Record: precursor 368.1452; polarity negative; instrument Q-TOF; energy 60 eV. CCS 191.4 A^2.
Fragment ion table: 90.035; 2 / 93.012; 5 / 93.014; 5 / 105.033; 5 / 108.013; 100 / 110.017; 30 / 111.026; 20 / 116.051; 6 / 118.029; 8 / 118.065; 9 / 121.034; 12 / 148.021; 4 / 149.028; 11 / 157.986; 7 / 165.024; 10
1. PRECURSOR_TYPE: [M-H]-
2. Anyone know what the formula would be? C17H24FN3O3S
3. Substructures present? amide, tertiary amine, sulfonamide, benzene ring, piperidine, aryl fluoride
4. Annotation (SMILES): C1CN(C)CCC12CCN2C(=O)c1cc(S(=O)(=O)NCC)ccc1F
5. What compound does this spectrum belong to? N-ethyl-4-fluoro-3-{7-methyl-1,7-diazaspiro[3.5]nonane-1-carbonyl}benzene-1-sulfonamide
